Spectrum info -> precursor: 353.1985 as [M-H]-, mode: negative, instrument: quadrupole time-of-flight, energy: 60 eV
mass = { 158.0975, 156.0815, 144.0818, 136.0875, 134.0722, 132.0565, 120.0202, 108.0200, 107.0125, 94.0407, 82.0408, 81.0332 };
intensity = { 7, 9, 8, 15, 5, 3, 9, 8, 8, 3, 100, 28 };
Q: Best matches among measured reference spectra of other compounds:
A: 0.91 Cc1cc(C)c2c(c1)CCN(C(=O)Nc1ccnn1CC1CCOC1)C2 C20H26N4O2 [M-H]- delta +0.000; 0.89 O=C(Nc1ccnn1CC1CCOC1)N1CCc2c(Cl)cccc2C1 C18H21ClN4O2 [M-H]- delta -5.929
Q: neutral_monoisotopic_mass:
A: 354.2056
Q: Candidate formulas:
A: C20H26N4O2 (+0.6 ppm), C16H31FO7 (+1.1 ppm), C15H27ClN8 (+3.0 ppm), C19H30O6 (+4.3 ppm), C17H36ClO3P (-9.3 ppm); 38 CHNOPSFCl formulas within 10 ppm
Q: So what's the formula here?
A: C20H26N4O2
Q: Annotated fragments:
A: 158.0975 C11H12N-; 156.0815 C11H10N-; 144.0818 C10H10N-; 136.0875 C7H10N3-; 134.0722 C7H8N3-; 120.0202 C5H2N3O-; 108.0200 C4H2N3O-; 82.0408 C3H4N3-
Q: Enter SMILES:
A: c1cc(NC(=O)N2CCc3c(C)cc(C)cc3C2)n(CC2CCOC2)n1
